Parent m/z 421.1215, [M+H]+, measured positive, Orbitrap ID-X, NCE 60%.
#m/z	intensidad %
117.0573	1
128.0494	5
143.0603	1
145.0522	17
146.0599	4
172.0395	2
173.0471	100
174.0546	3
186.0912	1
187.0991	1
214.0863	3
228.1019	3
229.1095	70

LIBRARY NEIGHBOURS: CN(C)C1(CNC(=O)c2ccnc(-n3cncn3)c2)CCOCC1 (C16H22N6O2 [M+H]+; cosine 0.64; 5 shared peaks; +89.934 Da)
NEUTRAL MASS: 420.1144
CANDIDATE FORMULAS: C21H22F2N2OS2 (+0.1 ppm), C23H20N2O4S (-0.4 ppm), C21H14F2N6O2 (-1.0 ppm), C10H19F3N8O5S (-2.1 ppm); 122 CHNOPSFCl formulas within 5 ppm
FORMULA: C23H20N2O4S
FRAGMENTS: 229.1095 C14H15NO2+; 228.1019 C14H14NO2+; 214.0863 C13H12NO2+; 174.0546 C10H8NO2+; 173.0471 C10H7NO2+; 146.0599 C9H8NO+; 145.0522 C9H7NO+; 128.0494 C9H6N+
RDBE: 15
SMILES: CC1(C)CC(=O)c2c(oc3ccc(NS(=O)(=O)c4cccc5cccnc45)cc23)C1
NAME: N-(7,7-dimethyl-9-oxo-6,7,8,9-tetrahydrodibenzo[b,d]furan-2-yl)-8-quinolinesulfonamide
